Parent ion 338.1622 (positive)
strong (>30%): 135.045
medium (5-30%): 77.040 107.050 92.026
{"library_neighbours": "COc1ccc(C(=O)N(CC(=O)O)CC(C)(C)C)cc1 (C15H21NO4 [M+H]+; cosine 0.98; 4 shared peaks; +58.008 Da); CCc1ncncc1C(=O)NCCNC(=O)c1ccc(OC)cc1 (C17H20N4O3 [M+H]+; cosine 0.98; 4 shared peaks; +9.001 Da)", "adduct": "[M+H]+", "formula": "C18H19N5O2", "fragments": "135.045 C8H7O2+; 107.050 C7H7O+; 77.040 C6H5+", "diagnostic_ions": "135.045 = methylenedioxybenzyl or methoxybenzoyl, 77.040 = phenyl", "name": "4-methoxy-N-{2-[1-(propan-2-yl)-1H-1,2,3,4-tetrazol-5-yl]phenyl}benzamide", "smiles": "COc1ccc(C(=O)Nc2ccccc2-c2nnnn2C(C)C)cc1", "instrument": "Bruker timsTOF Pro 2", "collision_energy": "20/40/60 eV combined", "ccs": "181.8"}
